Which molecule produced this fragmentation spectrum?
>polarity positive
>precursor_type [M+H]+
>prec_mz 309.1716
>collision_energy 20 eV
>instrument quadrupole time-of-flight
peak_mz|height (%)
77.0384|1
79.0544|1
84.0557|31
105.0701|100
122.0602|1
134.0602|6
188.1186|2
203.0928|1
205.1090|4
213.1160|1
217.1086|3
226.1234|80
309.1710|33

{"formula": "C18H20N4O", "groups": "aniline nitrogen, benzene ring", "smiles": "Cc1ccccc1COc1cccc(NCc2ncnn2C)c1"}
